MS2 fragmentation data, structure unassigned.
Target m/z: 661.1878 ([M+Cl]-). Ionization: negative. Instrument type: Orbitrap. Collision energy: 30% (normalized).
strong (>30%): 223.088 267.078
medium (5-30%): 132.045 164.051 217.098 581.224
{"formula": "C31H32F2N4O8", "rdbe": "17", "groups": "carboxylic acid; amide; alcohol; aniline nitrogen; carbamate; benzene ring; pyridine", "smiles": "CC(=O)NCC1CN(c2ccc(OCC3(O)CCN(c4cc5c(cc4F)c(=O)c(C(=O)O)cn5C4CC4)CC3)c(F)c2)C(=O)O1"}
